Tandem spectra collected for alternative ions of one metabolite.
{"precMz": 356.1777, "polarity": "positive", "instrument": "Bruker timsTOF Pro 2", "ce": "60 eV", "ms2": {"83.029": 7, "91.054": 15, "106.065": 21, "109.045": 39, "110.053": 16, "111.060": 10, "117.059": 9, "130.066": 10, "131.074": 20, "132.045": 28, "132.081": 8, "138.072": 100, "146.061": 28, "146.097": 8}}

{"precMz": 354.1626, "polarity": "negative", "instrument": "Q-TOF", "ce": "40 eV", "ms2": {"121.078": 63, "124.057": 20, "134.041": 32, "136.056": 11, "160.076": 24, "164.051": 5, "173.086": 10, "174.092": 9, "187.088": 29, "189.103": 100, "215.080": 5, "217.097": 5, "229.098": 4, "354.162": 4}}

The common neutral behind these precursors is 355.1704 from 356.1777 as [M+H]+, 355.1699 from 354.1626 as [M-H]-.
Q: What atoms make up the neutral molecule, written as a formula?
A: C20H22FN3O2
Q: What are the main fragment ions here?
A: from the [M-H]- precursor, 189.103 C11H13N2O-; 187.088 C11H11N2O-; 160.076 C10H10NO-; 134.041 C8H5FN-; 121.078 C7H9N2-
Q: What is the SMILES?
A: Cc1cc(F)ccc1NCC(=O)NCc1cccc(NC(=O)C2CC2)c1
